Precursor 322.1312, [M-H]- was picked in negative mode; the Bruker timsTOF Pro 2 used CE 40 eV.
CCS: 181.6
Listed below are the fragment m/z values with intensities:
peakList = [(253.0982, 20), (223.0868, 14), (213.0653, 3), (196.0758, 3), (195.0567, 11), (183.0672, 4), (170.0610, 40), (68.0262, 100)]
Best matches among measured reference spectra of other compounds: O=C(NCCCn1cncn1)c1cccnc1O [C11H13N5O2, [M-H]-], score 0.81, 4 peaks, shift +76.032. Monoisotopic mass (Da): 323.1382. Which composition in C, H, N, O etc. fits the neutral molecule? C17H17N5O2. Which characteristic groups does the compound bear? amide, benzene ring, pyridine. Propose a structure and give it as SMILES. c1cccc(-c2ccc(C(=O)NC(C)Cn3cncn3)c(=O)[nH]2)c1.
